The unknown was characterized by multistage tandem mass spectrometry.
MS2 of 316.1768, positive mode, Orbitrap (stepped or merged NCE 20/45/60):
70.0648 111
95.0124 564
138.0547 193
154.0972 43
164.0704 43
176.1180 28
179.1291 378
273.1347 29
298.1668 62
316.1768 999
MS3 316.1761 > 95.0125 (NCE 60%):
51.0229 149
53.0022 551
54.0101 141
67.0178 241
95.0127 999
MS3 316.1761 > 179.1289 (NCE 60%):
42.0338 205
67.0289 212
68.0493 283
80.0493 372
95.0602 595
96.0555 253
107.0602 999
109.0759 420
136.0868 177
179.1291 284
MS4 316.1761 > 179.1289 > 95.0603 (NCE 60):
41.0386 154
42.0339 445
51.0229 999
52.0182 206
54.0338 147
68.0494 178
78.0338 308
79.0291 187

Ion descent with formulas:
C16H22N5O2+ -(C11H19N5)-> C5H3O2+
C16H22N5O2+ -(C7H7NO2)-> C9H15N4+ -(C4H8N2)-> C5H7N2+
Question: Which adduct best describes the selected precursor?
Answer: [M+H]+
Question: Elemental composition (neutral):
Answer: C16H21N5O2
Question: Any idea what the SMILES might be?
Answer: Cc1cc(N(C)C)nc(N2CCN(C(=O)c3ccco3)CC2)n1
Question: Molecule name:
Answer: 2-[4-(furan-2-carbonyl)piperazin-1-yl]-N,N,6-trimethylpyrimidin-4-amine
